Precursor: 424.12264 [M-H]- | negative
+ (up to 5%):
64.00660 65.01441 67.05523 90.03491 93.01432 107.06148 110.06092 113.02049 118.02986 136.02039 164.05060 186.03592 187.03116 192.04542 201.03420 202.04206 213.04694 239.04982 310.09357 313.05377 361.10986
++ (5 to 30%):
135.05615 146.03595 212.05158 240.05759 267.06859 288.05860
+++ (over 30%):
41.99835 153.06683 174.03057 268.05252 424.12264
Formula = C21H17F2N5O3
Smiles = C(=O)(Nc1cc(-c2ccco2)nn1-c1nc(=O)cc(C(C)C)[nH]1)c1ccc(F)cc1F
Instrument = Orbitrap ID-X, MSn scans merged into one pseudo-MS2
Collision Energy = stepped or merged NCE 20/40/45/60
